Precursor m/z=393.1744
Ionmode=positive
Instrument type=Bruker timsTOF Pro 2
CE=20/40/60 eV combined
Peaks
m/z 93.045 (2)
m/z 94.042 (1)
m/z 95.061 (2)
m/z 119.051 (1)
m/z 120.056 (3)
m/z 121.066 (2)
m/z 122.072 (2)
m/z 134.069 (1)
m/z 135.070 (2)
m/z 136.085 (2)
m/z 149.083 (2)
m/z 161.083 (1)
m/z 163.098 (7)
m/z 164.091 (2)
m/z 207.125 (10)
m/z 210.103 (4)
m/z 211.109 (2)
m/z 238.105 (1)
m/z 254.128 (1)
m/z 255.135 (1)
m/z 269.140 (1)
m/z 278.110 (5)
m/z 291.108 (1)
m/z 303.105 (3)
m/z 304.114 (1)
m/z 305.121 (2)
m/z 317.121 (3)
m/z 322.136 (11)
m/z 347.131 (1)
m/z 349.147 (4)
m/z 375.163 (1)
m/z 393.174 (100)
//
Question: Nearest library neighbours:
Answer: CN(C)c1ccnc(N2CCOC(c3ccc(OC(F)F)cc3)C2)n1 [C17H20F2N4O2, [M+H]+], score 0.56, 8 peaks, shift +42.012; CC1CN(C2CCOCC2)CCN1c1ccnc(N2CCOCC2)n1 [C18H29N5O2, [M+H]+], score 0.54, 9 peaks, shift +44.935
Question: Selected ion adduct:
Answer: [M+H]+
Question: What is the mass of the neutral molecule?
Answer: 392.1660
Question: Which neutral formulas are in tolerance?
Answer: C19H22F2N4O3 (+2.9 ppm), C16H26ClF5N2O (+4.4 ppm), C15H28ClF3N2O4 (-4.7 ppm), C22H29FOS2 (+7.0 ppm), C21H25FO6 (+9.2 ppm); 115 CHNOPSFCl formulas within 10 ppm
Question: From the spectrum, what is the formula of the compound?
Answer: C19H22F2N4O3
Question: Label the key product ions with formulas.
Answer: 349.147 C17H19F2N4O2+; 278.110 C14H14F2N3O+; 207.125 C10H15N4O+
Question: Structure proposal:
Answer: n1c(N2CCOC(c3ccc(OC(F)F)cc3)C2)ccnc1N1CCOCC1
